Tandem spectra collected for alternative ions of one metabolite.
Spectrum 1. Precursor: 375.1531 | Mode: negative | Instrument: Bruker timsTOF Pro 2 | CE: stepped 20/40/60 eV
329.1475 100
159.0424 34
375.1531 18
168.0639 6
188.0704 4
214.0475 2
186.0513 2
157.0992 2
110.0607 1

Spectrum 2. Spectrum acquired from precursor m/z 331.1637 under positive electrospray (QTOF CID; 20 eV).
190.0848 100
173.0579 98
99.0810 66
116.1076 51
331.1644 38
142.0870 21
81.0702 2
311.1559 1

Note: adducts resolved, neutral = 330.1549 from 375.1531 as [M+HCOO]-, 330.1564 from 331.1637 as [M+H]+.
formula	C16H21F3N2O2
fragments	from the [M+HCOO]- precursor, 329.1475 C16H20F3N2O2-, 188.0704 C9H9F3N-, 159.0424 C8H6F3-
smiles	Cc1cc(C(F)(F)F)ccc1CNC(=O)NCC1CCOCC1
